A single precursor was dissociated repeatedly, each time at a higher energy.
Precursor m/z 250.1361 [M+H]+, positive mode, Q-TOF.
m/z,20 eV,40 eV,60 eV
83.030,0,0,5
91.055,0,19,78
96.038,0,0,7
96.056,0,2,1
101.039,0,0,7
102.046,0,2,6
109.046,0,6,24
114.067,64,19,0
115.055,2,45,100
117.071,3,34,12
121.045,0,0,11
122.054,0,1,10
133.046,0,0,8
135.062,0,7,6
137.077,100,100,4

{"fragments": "137.077 C9H10F+, 122.054 C8H7F+, 121.045 C8H6F+, 114.067 C4H8N3O+, 109.046 C7H6F+", "formula": "C13H16FN3O", "smiles": "Cc1cc(F)ccc1C(C)n1cc(CCO)nn1"}
